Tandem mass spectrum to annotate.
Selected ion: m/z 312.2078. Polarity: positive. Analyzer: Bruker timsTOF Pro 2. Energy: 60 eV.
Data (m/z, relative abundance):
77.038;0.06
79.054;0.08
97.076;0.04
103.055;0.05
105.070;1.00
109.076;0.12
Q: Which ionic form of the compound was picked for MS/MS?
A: [M+H]+
Q: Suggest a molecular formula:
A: C19H25N3O
Q: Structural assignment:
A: C(Cc1nccn1C)NC(=O)C1(c2cccc(C)c2)CCCC1
Q: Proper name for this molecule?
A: N-[2-(1-methyl-1H-imidazol-2-yl)ethyl]-1-(3-methylphenyl)cyclopentane-1-carboxamide
